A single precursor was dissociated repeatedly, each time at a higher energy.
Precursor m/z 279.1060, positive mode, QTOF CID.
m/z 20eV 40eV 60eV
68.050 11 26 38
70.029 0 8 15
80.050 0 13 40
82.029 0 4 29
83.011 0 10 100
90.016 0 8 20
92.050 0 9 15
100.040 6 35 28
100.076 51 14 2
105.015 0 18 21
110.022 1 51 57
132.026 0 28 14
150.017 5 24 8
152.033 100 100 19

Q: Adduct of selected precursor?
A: [M+H]+
Q: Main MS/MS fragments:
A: 100.076 C5H10NO+; 100.040 C4H6NO2+; 83.011 C2H2F3+; 82.029 C4H4NO+; 80.050 C5H6N+; 70.029 C3H4NO+; 68.050 C4H6N+
Q: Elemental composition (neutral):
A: C10H13F3N4O2
Q: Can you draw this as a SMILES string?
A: COC1CCN(C(=O)c2cn(CC(F)(F)F)nn2)C1
